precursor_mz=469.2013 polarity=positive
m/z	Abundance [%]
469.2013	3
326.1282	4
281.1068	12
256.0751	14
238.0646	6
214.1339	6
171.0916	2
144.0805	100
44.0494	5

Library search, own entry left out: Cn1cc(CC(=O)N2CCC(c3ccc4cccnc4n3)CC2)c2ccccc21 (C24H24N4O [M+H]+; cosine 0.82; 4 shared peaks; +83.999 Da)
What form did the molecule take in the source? [M+H]+
Candidate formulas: C23H28N6O3S (-0.7 ppm), C14H30FN10O3PS (-1.0 ppm), C28H30F2O2S (+1.2 ppm), C16H31ClFN8O3P (+2.3 ppm); 125 CHNOPSFCl formulas within 5 ppm
Which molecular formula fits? C23H28N6O3S
Compute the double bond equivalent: 13
Which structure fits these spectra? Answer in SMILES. CCC(C)n1nnc2cc(S(=O)(=O)N(C)CC(=O)NCCc3c[nH]c4ccccc34)ccc21
Which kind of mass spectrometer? Orbitrap ID-X
Collision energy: NCE 30%
